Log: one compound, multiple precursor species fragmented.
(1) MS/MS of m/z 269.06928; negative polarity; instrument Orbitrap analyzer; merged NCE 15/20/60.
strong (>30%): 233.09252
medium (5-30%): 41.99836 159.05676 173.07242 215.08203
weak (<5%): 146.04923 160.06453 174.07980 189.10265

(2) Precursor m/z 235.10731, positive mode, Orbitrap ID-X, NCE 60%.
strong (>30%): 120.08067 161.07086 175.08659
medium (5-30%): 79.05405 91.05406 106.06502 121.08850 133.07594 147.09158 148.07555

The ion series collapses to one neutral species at 234.0999 from 269.06928 as [M+Cl]-; 234.1000 from 235.10731 as [M+H]+.
Predicted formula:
C12H14N2O3
Annotated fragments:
from the [M+Cl]- precursor, 233.09252 C12H13N2O3-, 215.08203 C12H11N2O2-, 173.07242 C10H9N2O-
SMILES:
C(=O)(O)CCc1c(C)nc2onc(C)c2c1C
Record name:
3-{trimethyl-[1,2]oxazolo[5,4-b]pyridin-5-yl}propanoic acid
